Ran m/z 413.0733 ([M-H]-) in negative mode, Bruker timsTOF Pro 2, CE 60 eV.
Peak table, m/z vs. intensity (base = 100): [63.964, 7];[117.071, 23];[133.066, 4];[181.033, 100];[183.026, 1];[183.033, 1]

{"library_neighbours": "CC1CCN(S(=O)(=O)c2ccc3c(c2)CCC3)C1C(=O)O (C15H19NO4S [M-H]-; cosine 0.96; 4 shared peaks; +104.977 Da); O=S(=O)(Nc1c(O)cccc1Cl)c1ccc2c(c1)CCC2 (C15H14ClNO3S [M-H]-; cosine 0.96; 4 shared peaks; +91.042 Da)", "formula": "C21H19ClN2O3S", "smiles": "O=c1ccc(NS(=O)(=O)c2ccc3c(c2)CCC3)cn1Cc1ccccc1Cl"}
